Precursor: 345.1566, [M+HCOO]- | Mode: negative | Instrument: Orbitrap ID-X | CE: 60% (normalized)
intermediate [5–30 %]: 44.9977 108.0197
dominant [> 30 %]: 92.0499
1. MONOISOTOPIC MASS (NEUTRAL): 300.1586
2. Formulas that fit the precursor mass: C12H25FO7 (-0.1 ppm), C16H20N4O2 (-0.8 ppm), C8H24N6O4S (+1.4 ppm), C11H23F3N4S (-3.8 ppm); 15 CHNOPSFCl formulas within 5 ppm
3. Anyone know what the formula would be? C16H20N4O2
4. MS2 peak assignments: 108.0197 C4H2N3O-; 92.0499 C6H6N-
5. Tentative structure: n1cc(NC(=O)Nc2ccccc2)cn1CC1CCOCC1
